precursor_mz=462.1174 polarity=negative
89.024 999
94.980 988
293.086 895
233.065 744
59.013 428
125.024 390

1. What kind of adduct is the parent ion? [M+Cl]-
2. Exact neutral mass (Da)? 427.1478
3. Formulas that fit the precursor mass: C19H25NO10 (+0.4 ppm), C15H29F4NO4S2 (+1.4 ppm), C16H25F4N5S2 (-1.8 ppm), C12H22F5N5O6 (-2.4 ppm), C13H21ClF3N9O2 (+5.0 ppm); 89 CHNOPSFCl formulas within 5 ppm
4. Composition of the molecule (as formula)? C19H25NO10
5. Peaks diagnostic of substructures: 59.013 = acetate or sugar cross-ring ion
6. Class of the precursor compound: Carbohydrates and carbohydrate conjugates
7. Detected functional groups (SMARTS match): alcohol, glycoside, benzene ring, indole
8. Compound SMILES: O1CC(O)(CO)C(O)C1OCC1OC(Oc2c[nH]c3ccccc23)C(O)C(O)C1O
9. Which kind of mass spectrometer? Orbitrap ID-X
10. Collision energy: 30% (normalized)
